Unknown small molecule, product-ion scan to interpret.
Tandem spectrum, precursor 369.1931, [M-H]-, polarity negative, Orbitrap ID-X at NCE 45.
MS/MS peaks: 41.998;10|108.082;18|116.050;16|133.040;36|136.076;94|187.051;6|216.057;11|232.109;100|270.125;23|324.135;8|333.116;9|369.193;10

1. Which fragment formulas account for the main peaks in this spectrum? 324.135 C18H18N3O3-; 270.125 C15H16N3O2-; 232.109 C12H14N3O2-; 136.076 C8H10NO-; 133.040 C7H5N2O-; 116.050 C8H6N-; 108.082 C7H10N-; 41.998 CNO-
2. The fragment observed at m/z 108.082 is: C7H10N-
3. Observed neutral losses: C2H7N (dimethylamine or ethylamine) to 324.135
4. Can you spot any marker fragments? 41.998 = cyanate
5. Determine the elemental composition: C20H26N4O3
6. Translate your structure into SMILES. CC(C)c1cc(C(=O)Nc2ccc(NC(=O)CCN(C)C)cc2)cc(=O)[nH]1
